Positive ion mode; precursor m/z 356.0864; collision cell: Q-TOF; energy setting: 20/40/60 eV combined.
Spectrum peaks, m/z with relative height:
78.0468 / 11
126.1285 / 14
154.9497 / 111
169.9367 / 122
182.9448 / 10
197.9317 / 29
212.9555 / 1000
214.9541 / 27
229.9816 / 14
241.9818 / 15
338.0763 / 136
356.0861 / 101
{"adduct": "[M+H]+", "formula": "C16H22BrNO3", "smiles": "COc1cc(Br)ccc1C(=O)NCC(O)C1CCCCC1", "name": "4-bromo-N-(2-cyclohexyl-2-hydroxyethyl)-2-methoxybenzamide"}
